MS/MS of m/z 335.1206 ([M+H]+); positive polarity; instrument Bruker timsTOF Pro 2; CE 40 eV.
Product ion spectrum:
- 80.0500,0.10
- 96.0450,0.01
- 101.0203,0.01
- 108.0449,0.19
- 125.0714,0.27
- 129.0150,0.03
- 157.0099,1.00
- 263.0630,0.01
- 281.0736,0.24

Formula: C17H16F2N2O3
Smiles: O=C(NCc1ccnc(OC2CCC2)c1)c1cc(F)c(O)c(F)c1
